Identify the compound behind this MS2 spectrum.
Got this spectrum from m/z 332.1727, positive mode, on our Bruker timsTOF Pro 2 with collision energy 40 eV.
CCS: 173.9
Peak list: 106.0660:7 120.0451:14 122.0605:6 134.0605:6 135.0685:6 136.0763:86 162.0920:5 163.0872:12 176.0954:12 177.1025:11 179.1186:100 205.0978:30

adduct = [M+H]+
formula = C16H21N5O3
name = 4-(2-hydroxyphenyl)-N-[2-(3-methyl-1,2,4-oxadiazol-5-yl)ethyl]piperazine-1-carboxamide
smiles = c1ccc(O)c(N2CCN(C(=O)NCCc3nc(C)no3)CC2)c1
